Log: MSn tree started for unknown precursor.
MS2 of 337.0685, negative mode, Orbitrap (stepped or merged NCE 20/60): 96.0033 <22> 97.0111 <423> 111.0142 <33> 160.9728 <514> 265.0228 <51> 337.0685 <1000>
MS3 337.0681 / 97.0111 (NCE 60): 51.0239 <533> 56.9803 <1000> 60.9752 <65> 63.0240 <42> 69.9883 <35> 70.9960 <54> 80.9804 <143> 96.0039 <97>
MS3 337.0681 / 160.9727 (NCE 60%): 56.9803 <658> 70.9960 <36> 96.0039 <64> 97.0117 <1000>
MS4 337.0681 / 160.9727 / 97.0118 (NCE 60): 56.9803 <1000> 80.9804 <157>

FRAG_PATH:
C15H17N2O3S2-, minus C10H12N2O3S gives C5H5S-
C15H17N2O3S2-, minus C10H12N2O gives C5H5O2S2-, minus O2S gives C5H5S-
adduct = [M-H]-
formula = C15H18N2O3S2
smiles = Cc1ccc(S(=O)(=O)Nc2ccc(CC(=O)N(C)C)cc2)s1
